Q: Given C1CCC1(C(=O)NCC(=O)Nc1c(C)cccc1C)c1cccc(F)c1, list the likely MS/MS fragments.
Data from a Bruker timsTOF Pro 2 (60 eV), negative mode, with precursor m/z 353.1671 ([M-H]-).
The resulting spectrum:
146.060  0.04 C9H8NO-
135.025  0.05 C8H4FO-
121.045  1.00 C8H6F-
120.082  0.55 C8H10N-
119.029  0.10 C8H4F-
101.040  0.69
CCS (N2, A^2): 189.3
